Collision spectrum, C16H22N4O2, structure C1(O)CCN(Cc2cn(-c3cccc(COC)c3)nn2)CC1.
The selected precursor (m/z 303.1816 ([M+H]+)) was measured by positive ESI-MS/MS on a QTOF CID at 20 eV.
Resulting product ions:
303.1818 999
275.1756 719
257.1650 550
114.0915 490
202.1229 128
142.0655 107
110.0967 103
144.0811 88
203.1195 83
225.1390 57
174.0917 57
228.1379 52
84.0812 49
128.1072 49
102.0916 47
231.1496 45
CCS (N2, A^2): 182.4
